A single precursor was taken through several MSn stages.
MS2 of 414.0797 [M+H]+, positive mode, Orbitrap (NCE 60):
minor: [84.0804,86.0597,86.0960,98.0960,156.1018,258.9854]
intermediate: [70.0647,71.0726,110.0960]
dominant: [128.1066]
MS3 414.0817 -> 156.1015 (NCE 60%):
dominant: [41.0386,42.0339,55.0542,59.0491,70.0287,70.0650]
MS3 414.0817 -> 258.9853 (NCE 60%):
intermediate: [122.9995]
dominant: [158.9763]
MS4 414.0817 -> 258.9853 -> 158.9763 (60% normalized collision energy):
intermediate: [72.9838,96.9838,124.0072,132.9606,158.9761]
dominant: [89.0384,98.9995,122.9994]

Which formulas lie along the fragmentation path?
C18H22Cl2N3O2S+ -(C10H8Cl2N2S)-> C8H14NO2+
C18H22Cl2N3O2S+ -(C8H13NO2)-> C10H9Cl2N2S+ -(C3H4N2S)-> C7H5Cl2+
{"formula": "C18H21Cl2N3O2S", "smiles": "c1(NC(=O)CN2CC(C)OC(C)C2)ncc(Cc2ccc(Cl)cc2Cl)s1"}
